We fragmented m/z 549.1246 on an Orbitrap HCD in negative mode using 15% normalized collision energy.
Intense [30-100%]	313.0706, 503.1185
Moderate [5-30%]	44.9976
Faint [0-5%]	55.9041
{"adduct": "[M+HCOO]-", "candidate_formulas": "C24H24O12 (-0.8 ppm), C27H25N2O4PS (-1.7 ppm), C21H30ClN2O6PS (+2.6 ppm), C15H23F3N6O8S (+2.7 ppm), C21H24N6O5S2 (+2.9 ppm); 267 CHNOPSFCl formulas within 5 ppm", "formula": "C24H24O12", "fragments": "503.1185 C24H23O12-, 313.0706 C17H13O6-, 44.9976 CHO2-", "np_class": "Shikimates and Phenylpropanoids > Flavonoids > Flavones", "smiles": "c1(OC)ccc(-c2cc(=O)c3c(O)c(OC)c(OC4OC(C(=O)OC)C(O)C(O)C4O)cc3o2)cc1", "name": "Comanthosid A"}
